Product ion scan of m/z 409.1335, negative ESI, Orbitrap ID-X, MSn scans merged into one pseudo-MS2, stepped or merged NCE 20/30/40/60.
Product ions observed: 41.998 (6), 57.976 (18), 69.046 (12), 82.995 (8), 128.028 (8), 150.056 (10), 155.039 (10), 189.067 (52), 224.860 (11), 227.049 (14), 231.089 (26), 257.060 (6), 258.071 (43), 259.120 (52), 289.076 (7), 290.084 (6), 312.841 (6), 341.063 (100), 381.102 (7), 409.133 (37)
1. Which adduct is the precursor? [M-H]-
2. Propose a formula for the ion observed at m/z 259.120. C13H15N4O2-
3. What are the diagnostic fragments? 41.998 = cyanate
4. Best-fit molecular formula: C21H22N4O3S
5. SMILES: CCn1c(CNC(=O)c2ccc(OC)cc2)nnc1SCC(=O)c1ccccc1
